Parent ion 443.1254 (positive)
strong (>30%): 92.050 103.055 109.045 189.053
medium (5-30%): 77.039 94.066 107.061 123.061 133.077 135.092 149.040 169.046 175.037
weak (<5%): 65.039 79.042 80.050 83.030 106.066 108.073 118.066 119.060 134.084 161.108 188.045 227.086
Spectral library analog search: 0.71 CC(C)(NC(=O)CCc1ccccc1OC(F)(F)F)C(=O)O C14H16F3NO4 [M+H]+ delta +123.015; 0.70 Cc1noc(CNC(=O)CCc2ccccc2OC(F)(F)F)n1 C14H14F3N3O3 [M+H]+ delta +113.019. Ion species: [M+H]+. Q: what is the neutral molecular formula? C20H21F3N2O4S. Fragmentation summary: 189.053 C9H8F3O+, 175.037 C8H6F3O+, 169.046 C9H7F2O+, 149.040 C9H6FO+, 133.077 C8H9N2+, 107.061 C6H7N2+, 103.055 C8H7+, 94.066 C6H8N+. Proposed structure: O=C(CCc1ccccc1OC(F)(F)F)N(Cc1cccnc1)C1CCS(=O)(=O)C1. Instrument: Bruker timsTOF Pro 2. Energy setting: 60 eV. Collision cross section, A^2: 192.2.
